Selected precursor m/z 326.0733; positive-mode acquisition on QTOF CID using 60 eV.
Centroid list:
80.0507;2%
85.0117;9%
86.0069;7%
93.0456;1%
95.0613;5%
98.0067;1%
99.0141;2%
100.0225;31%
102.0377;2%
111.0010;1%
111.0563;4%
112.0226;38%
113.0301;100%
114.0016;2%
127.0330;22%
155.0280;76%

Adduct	[M+H]+
Neutral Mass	325.0652
Precursor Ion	C14H17ClN3O2S+
Formula	C14H16ClN3O2S
Smiles	Cc1ncsc1CNC(=O)NCCOc1ccc(Cl)cc1
